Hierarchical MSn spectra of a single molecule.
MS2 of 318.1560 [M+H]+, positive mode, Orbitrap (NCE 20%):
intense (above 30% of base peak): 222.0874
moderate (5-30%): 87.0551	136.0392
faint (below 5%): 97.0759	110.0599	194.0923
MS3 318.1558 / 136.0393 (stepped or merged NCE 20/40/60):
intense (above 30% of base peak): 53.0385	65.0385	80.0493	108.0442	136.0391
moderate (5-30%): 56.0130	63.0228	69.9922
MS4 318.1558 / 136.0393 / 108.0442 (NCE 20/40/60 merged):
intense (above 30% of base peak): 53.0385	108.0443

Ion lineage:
C15H20N5O3+, minus C8H14N4O gives C7H6NO2+, minus CO gives C6H6NO+
formula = C15H19N5O3
smiles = Cc1cc(C)n(C(CNC(=O)N2CCNC2=O)c2ccco2)n1
